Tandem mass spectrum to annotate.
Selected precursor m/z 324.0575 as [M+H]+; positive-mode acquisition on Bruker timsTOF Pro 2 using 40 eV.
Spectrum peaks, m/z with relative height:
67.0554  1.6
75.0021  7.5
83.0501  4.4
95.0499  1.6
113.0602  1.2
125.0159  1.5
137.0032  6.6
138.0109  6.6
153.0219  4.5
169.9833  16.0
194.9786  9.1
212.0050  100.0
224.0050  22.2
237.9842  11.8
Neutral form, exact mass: 323.0495. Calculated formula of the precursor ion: C14H15ClN3O2S+. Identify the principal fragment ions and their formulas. 237.9842 C9H5ClN3OS+; 224.0050 C9H7ClN3S+; 212.0050 C8H7ClN3S+; 194.9786 C8H4ClN2S+; 83.0501 C5H7O+. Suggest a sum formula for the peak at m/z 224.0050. C9H7ClN3S+. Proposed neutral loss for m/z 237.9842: C5H10O. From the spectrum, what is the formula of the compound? C14H14ClN3O2S. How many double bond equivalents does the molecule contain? 9. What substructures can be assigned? amide; benzene ring; aryl chloride. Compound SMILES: CC1CC(C(=O)Nc2nnc(-c3ccccc3Cl)s2)CO1.
